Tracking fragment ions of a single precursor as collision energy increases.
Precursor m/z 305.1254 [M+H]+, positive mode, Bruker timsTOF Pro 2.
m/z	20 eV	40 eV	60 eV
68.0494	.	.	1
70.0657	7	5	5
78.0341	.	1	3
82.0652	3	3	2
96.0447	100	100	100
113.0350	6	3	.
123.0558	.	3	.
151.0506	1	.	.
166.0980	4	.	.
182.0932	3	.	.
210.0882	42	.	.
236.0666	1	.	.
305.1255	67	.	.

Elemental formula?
C14H16N4O4
Candidate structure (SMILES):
Cc1nn(CC(=O)N2CCC(Oc3ccncc3)C2)c(=O)o1
